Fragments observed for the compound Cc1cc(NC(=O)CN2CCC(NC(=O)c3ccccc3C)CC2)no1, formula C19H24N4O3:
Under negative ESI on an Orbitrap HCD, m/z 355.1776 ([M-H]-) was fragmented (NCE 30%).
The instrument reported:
97.0402 100
134.0604 6
229.1339 19
